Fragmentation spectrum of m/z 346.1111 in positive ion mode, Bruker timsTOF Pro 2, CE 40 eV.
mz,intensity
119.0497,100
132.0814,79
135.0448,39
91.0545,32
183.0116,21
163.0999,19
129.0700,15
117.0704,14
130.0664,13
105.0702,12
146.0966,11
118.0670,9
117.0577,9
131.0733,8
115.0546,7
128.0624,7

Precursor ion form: [M+H]+
Molecule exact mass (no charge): 345.1035
Q: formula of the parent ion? C18H20NO4S+
Determine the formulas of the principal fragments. 183.0116 C8H7O3S+; 163.0999 C10H13NO+; 132.0814 C9H10N+; 119.0497 C8H7O+; 91.0545 C7H7+
Can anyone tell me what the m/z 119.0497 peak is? C8H7O+
Lost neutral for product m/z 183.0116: C10H13NO
Characteristic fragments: 91.0545 = benzyl/tropylium
What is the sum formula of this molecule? C18H19NO4S
Compute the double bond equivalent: 10
Which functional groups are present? sulfonamide; benzene ring; morpholine
SMILES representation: c1cc2c(cc1S(=O)(=O)N1CCOC(c3ccccc3)C1)CCO2
